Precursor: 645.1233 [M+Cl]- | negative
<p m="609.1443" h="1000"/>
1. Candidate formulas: C21H36Cl2N2O14 (-0.8 ppm), C27H30O16 (+0.8 ppm), C18H36Cl2F3N4O9P (-1.6 ppm); 508 CHNOPSFCl formulas within 5 ppm
2. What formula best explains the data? C27H30O16
3. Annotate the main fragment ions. 609.1443 C27H29O16-
4. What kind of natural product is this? Shikimates and Phenylpropanoids / Flavonoids / Flavonols
5. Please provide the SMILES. CC1OC(OCC2OC(Oc3c(-c4ccc(O)c(O)c4)oc4cc(O)cc(O)c4c3=O)C(O)C(O)C2O)C(O)C(O)C1O
6. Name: RUTIN
7. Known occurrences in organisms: Hypericum perforatum, Styphnolobium japonicum, Vitis vinifera, among others
8. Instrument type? Orbitrap ID-X
9. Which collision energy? NCE 15%
